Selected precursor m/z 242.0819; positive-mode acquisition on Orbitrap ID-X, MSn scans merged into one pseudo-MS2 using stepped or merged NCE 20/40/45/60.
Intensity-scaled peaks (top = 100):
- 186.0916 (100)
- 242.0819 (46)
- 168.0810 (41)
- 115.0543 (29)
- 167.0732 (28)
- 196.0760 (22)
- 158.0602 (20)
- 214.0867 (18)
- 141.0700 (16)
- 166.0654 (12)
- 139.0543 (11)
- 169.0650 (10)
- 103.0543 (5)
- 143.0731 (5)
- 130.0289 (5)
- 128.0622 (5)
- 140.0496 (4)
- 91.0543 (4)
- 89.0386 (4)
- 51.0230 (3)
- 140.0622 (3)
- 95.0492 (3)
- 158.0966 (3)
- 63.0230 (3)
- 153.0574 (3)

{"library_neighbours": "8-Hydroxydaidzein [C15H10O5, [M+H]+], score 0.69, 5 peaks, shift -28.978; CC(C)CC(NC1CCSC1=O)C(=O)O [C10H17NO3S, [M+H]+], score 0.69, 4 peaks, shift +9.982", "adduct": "[M+H]+", "formula": "C14H11NO3", "fragments": "214.0867 C13H12NO2+, 196.0760 C13H10NO+, 186.0916 C12H12NO+, 168.0810 C12H10N+, 167.0732 C12H9N+, 158.0602 C10H8NO+, 141.0700 C11H9+, 115.0543 C9H7+", "smiles": "CC1(C)C(=O)NC2=C1C(=O)C(=O)c1ccccc12"}
